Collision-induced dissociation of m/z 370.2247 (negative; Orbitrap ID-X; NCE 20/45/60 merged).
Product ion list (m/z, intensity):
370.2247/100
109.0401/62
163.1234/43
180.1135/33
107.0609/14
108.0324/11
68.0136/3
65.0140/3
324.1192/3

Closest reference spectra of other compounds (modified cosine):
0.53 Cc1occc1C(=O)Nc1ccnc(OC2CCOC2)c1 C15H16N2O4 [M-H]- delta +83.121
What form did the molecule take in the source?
[M-H]-
Theoretical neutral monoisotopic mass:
371.2321
Which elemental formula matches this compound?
C20H29N5O2
Fragment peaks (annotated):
180.1135 C9H14N3O-; 163.1234 C10H15N2-; 109.0401 C5H5N2O-; 107.0609 C6H7N2-
Any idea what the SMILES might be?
CCC(C)n1ncc(C(=O)Nc2ccnc(OCCN(C)C)c2)c1C1CC1
